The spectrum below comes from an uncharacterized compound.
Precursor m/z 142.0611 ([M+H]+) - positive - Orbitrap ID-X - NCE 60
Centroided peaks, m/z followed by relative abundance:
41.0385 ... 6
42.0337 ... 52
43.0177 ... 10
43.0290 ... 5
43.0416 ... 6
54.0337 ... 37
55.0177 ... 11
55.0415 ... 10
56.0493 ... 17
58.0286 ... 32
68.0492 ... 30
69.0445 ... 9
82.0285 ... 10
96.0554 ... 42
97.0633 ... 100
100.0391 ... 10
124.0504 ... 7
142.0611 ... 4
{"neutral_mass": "141.0538", "fragments": "97.0633 C4H7N3+; 96.0554 C4H6N3+; 43.0177 C2H3O+", "formula": "C5H7N3O2", "rdbe": "4", "groups": "carboxylic acid", "smiles": "Cn1nncc1CC(=O)O"}
